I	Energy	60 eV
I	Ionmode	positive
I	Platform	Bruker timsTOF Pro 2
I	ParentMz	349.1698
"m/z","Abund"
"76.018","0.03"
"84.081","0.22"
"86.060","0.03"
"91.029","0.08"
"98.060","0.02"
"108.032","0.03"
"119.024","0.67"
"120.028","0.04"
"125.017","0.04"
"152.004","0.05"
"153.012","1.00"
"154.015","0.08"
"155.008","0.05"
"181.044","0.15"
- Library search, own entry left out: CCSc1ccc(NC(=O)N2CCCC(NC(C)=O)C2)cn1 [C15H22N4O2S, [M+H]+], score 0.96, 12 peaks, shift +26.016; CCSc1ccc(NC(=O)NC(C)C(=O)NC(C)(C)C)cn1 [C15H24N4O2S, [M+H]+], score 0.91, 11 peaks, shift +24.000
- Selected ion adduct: [M+H]+
- Formulas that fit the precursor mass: C17H24N4O2S (+1.5 ppm), C11H26F2N4O4S (-5.1 ppm), C10H27ClFN6O2P (+5.6 ppm), C19H25ClN2O2 (+5.9 ppm), C9H23ClF2N8O2 (+7.1 ppm); 57 CHNOPSFCl formulas within 10 ppm
- Provide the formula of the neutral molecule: C17H24N4O2S
- What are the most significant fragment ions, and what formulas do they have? 181.044 C8H9N2OS+, 153.012 C6H5N2OS+, 119.024 C6H3N2O+, 91.029 C5H3N2+, 84.081 C5H10N+
- Which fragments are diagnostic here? 84.081 = tetrahydropyridinium (piperidine type)
- Resolved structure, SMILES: CCSc1ccc(NC(=O)N2CCCC(N3CCCC3=O)C2)cn1
